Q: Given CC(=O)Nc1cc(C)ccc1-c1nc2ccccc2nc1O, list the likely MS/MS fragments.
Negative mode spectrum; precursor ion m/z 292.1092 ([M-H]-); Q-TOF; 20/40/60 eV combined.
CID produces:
mz          INTENSITY %
=======================
222.1030    6
231.0798    7
232.0882    100
250.0983    21
292.1095    52
CCS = 171.4
